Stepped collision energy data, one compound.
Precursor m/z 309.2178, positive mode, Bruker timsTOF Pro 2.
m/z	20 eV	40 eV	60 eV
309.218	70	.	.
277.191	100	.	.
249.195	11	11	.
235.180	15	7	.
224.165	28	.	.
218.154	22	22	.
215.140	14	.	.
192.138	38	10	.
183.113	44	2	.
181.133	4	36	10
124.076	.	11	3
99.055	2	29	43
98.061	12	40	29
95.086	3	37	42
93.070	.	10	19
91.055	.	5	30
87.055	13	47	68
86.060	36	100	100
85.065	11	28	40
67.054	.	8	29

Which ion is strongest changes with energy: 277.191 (C16H25N2O2+) at the low end, 86.060 (C4H8NO+) at the high end.
Identify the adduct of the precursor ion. [M+H]+. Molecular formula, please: C17H28N2O3. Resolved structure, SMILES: COC(C(=O)N1CCN(C(C)=O)C2(CCCCC2)C1)C1CC1.
